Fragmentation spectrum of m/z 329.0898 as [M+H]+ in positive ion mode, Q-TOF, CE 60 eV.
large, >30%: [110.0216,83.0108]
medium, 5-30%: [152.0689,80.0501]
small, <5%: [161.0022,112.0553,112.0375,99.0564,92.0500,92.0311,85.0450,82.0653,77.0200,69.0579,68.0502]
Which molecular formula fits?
C10H15F3N4O3S
Top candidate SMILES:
Cc1onc(N)c1S(=O)(=O)NC1CC(NCC(F)(F)F)C1
